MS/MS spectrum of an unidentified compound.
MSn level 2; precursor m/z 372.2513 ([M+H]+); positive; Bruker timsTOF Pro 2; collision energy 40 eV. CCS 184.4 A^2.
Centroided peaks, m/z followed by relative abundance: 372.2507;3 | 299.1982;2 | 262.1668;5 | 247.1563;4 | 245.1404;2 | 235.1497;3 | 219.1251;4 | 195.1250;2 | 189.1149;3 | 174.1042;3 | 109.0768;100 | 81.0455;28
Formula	C19H29N7O
Smiles	c1(C)nc(C(=O)N(C)C)nc(N2CCC(NCc3ccnn3CC)C2)c1C
